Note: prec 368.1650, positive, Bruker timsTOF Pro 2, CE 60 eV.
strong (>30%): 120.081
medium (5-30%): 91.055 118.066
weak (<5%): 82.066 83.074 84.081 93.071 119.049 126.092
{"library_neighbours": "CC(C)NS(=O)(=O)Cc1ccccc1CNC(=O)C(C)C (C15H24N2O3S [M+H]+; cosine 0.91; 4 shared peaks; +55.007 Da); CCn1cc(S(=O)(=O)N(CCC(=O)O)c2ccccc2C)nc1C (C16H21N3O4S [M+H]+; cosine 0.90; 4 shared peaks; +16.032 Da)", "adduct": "[M+H]+", "formula": "C17H25N3O4S", "fragments": "120.081 C8H10N+; 118.066 C8H8N+; 91.055 C7H7+", "smiles": "CC(=O)N1CCC(NC(=O)CN(c2ccccc2C)S(C)(=O)=O)CC1", "name": "N-(1-acetylpiperidin-4-yl)-2-[N-(2-methylphenyl)methanesulfonamido]acetamide"}
